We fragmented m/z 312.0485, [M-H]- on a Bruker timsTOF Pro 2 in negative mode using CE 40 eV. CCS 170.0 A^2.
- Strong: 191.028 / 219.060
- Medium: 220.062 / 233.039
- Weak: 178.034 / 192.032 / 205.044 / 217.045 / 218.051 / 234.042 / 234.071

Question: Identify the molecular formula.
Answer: C12H15N3O3S2
Question: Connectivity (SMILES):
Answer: CNS(=O)(=O)Cc1nc2sc3c(c2c(=O)[nH]1)CCCC3
